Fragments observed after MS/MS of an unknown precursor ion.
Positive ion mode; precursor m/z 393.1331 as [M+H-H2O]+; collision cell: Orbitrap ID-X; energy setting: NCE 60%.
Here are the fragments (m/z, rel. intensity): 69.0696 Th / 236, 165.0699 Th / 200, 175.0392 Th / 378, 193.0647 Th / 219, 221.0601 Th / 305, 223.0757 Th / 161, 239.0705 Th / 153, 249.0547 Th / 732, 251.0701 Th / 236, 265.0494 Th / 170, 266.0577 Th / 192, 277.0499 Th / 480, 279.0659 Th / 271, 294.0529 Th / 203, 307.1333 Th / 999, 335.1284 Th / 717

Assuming [M+H-H2O]+, subtracting the adduct gives 393.1331 + 17.0033 = 410.1364 Da for the neutral.
Got 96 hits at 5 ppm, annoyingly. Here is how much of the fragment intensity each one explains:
C12H26F3N4O4PS -0.1 ppm, 100%
C23H22O7 -0.4 ppm, 100%
C13H20F2N6O7 +0.6 ppm, 93%
C14H24FN4O7P -0.7 ppm, 89%
C12H27FN2O10S -1.6 ppm, 90%
Tied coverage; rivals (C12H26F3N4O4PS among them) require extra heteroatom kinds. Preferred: C23H22O7, -0.4 ppm, RDBE 13.
So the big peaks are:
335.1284 C21H19O4+, loss of C2H2O2
307.1333 C20H19O3+, loss of C3H2O3
279.0659 C17H11O4+, loss of C6H10O2
277.0499 C17H9O4+, loss of C6H12O2
249.0547 C16H9O3+, loss of C7H12O3
221.0601 C15H9O2+, loss of C8H12O4
175.0392 C10H7O3+, loss of C13H14O3
Assigned: Usararotenoid C / C23H22O7 / COc1ccc2c(c1CC=C(C)C)OC1COc3cc4c(cc3C1(O)C2=O)OCO4
Exact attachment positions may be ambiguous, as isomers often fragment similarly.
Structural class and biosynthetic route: Shikimates and Phenylpropanoids; Isoflavonoids
